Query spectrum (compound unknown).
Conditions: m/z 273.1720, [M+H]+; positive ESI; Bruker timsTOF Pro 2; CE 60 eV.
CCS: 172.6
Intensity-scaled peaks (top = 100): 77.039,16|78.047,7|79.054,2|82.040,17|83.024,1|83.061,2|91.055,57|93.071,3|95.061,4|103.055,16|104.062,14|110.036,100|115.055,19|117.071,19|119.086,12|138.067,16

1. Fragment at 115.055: C9H7+
2. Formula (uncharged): C15H20N4O
3. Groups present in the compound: urea; benzene ring; pyrazole
4. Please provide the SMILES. CCc1ccccc1CNC(=O)Nc1cnn(CC)c1
